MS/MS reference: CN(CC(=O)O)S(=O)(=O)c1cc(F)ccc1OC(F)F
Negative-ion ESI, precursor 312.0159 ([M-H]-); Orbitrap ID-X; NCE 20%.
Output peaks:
| m/z | rel. int. |
|---|---|
| 224.9831 | 100 |
| 111.0247 | 51 |
| 161.0213 | 34 |
| 86.0242 | 28 |
| 312.0154 | 21 |
| 154.0667 | 14 |
| 174.9864 | 9 |
| 64.9697 | 6 |
| 158.9915 | 5 |
| 254.0098 | 5 |
| 262.0184 | 3 |
| 141.0152 | 2 |
